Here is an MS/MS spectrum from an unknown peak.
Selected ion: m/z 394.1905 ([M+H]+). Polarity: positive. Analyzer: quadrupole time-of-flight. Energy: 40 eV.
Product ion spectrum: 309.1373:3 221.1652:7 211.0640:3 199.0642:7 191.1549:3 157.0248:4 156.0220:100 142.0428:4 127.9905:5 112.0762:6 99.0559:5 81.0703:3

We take [M+H]+, so the intact neutral weighs 394.1905 - 1.0073 = 393.1832 Da.
81 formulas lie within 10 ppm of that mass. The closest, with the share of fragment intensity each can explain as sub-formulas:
C18H27N5O3S -0.6 ppm, 100%
C15H25F2N5O5 +2.2 ppm, 100%
C20H28ClN3O3 +3.3 ppm, 100%
C19H28N3O4P +3.8 ppm, 100%
C18H24FN5O4 +5.1 ppm, 100%
Coverage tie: C20H28ClN3O3 and C18H27N5O3S. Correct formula C20H28ClN3O3, mass error +3.3 ppm, RDBE 8.
Which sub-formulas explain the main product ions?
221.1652 C13H21N2O+, loss of C7H8ClNO2
199.0642 C9H12ClN2O+, loss of C11H17NO2
156.0220 C7H7ClNO+, loss of C13H22N2O2
127.9905 C5H3ClNO+, loss of C15H26N2O2
112.0762 C6H10NO+, loss of C14H19ClN2O2
Putative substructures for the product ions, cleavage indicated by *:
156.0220 *C(=O)c1cc(Cl)cn1CC
127.9905 *C(=O)c1cc(Cl)cn1*
112.0762 *CCN(*)C(=O)C1CC1
Best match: CCn1cc(Cl)cc1C(=O)N1CCN(C(=O)C2CC2)C2(CCOCC2)CC1 [C20H28ClN3O3]
Isomeric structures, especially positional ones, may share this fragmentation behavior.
